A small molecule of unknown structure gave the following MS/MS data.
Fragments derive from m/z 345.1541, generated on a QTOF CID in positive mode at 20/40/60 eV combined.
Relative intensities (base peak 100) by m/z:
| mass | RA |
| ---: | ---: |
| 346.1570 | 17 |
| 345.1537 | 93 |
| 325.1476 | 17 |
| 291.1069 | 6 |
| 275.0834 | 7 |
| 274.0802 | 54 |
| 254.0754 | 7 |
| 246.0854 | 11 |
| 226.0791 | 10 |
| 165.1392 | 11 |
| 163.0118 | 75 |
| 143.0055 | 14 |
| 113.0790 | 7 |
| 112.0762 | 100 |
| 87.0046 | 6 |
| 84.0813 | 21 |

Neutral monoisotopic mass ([M+H]+): 345.1541 - 1.0073 = 344.1468 Da
Only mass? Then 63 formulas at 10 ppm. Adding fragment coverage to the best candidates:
C16H23F2N2O2P +0.9 ppm, 90%
C10H25FN6O2S2 +1.1 ppm, 85%
C15H19F3N4O2 +2.4 ppm, 90%
Tied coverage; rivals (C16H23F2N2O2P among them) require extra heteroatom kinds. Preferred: C15H19F3N4O2, +2.4 ppm, RDBE 7.
How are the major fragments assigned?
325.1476 C15H19F2N4O2+, loss of hydrogen fluoride (FH)
274.0802 C11H11F3N3O2+, loss of C4H9N
246.0854 C10H11F3N3O+, loss of C5H9NO
226.0791 C10H10F2N3O+, loss of C5H10FNO
165.1392 C10H17N2+, loss of C5H3F3N2O2
163.0118 C5H2F3N2O+, loss of C10H18N2O
143.0055 C5HF2N2O+, loss of C10H19FN2O
112.0762 C6H10NO+, loss of C9H10F3N3O
84.0813 C5H10N+, loss of C10H10F3N3O2; tetrahydropyridinium (piperidine type)
Here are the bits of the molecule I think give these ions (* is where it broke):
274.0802 *C(=O)C1CCCN(C(=O)c2[nH]ncc2C(F)(F)F)C1
246.0854 *C1CCCN(C(=O)c2[nH]ncc2C(F)(F)F)C1
163.0118 *C(=O)c1[nH]ncc1C(F)(F)F
84.0813 *C1CCCN(*)C1
Our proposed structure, O=C(NCC1CC1)C1CCCN(C(=O)c2[nH]ncc2C(F)(F)F)C1, matches the formula C15H19F3N4O2.
